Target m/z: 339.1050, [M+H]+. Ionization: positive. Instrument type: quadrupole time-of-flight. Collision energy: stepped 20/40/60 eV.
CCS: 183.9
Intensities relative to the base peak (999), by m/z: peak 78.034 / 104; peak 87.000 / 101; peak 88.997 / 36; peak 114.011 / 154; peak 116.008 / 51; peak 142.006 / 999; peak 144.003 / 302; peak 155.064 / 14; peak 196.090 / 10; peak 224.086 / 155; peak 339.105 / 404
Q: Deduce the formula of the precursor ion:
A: C15H20ClN4OS+
Q: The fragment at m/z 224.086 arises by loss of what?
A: C5H6ClN
Q: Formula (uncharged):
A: C15H19ClN4OS
Q: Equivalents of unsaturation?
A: 8
Q: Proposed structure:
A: Cc1nc(N2CCN(C(=O)c3cc(Cl)cn3C)CC2)sc1C
